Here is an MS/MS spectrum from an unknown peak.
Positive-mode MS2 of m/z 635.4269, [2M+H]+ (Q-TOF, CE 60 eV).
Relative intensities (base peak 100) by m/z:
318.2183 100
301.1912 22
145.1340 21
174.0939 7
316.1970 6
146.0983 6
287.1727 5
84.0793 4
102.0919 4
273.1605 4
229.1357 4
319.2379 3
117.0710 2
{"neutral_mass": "317.2103", "precursor_ion": "C36H55N6O4+", "fragments": "174.0939 C11H12NO+; 146.0983 C10H12N+; 145.1340 C7H17N2O+", "formula": "C18H27N3O2", "rdbe": "7", "groups": "amide; secondary amine; tertiary amine; benzene ring; morpholine", "name": "1-{2-[(dimethylamino)methyl]morpholin-4-yl}-2-(1,2,3,4-tetrahydroisoquinolin-5-yl)ethan-1-one", "smiles": "CN(C)CC1CN(C(=O)Cc2cccc3c2CCNC3)CCO1"}
